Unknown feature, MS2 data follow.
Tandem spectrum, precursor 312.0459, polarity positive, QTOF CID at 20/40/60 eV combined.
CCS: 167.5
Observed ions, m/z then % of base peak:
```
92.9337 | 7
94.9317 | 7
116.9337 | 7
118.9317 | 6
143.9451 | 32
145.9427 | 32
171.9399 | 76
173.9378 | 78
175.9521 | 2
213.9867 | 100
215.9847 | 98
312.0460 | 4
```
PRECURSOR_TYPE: [M+H]+. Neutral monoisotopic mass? 311.0382. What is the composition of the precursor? C11H15BrN5O+. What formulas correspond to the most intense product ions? 213.9867 C8H9BrNO+; 171.9399 C5H3BrNO+; 143.9451 C4H3BrN+. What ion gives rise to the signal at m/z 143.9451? C4H3BrN+. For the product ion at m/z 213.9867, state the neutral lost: C3H6N4. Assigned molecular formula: C11H14BrN5O. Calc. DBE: 7. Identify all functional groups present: amide, aryl bromide. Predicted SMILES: Cc1nc(NC(=O)c2cc(Br)cn2C(C)C)n[nH]1.
